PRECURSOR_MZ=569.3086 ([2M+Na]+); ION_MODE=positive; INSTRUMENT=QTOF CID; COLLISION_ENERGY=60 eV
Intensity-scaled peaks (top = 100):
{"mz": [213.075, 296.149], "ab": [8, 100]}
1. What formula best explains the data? C14H19N5O
2. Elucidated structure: NCc1ccc2nc(C(=O)NC3CCCNC3)cn2c1
3. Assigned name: 6-(aminomethyl)-N-[(3S)-piperidin-3-yl]imidazo[1,2-a]pyridine-2-carboxamide
